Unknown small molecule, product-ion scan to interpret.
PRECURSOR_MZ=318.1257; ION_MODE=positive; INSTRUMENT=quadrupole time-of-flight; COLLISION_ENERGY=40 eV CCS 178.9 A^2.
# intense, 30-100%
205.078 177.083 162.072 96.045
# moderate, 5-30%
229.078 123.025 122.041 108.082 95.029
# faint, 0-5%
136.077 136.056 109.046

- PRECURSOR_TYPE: [M+H]+
- Calc. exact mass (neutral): 317.1176
- Assign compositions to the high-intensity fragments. 205.078 C11H10FN2O+; 177.083 C10H10FN2+; 95.029 C6H4F+
- Precursor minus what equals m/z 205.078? C5H7NO2
- Proposed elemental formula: C16H16FN3O3
- DBE: 10
- Top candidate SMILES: Fc1cccc(-c2nnc(C3(C)CN(C(=O)C(O)C=C)C3)o2)c1
